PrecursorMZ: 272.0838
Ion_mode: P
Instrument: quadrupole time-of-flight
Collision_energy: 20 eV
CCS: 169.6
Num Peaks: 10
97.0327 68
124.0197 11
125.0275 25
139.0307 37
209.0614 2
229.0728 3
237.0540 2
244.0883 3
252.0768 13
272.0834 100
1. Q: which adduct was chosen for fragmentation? [M+H]+
2. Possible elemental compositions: C14H10FN3O2 (+3.0 ppm), C7H18N3O4PS (+3.5 ppm), C9H13N5O3S (+9.6 ppm); 26 CHNOPSFCl formulas within 10 ppm
3. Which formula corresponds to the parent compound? C14H10FN3O2
4. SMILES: c1cncc(F)c1-c1nc(-c2cccc(OC)c2)no1
